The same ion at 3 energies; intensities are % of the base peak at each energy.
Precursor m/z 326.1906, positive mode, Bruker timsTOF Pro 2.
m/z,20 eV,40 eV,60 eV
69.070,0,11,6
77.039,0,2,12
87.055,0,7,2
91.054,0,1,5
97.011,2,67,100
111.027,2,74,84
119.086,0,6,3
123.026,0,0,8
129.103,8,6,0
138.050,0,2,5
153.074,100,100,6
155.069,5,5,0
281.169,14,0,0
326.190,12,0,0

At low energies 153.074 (C9H13S+) dominates the spectrum; 97.011 (C5H5S+) does so at high energies.
Ion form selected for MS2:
[M+H]+
Best-fit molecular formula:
C16H27N3O2S
Assigned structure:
C(N)(=O)CN(CC(=O)NC(c1cccs1)C(C)(C)C)C(C)C
